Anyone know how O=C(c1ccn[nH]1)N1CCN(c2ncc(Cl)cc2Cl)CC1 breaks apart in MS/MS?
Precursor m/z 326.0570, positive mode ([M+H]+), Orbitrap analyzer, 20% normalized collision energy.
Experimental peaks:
mz,intensity
326.0568,93
283.0149,25
232.0402,46
230.0249,2
188.9980,42
164.0818,14
138.0661,100
113.0344,8
95.0239,23
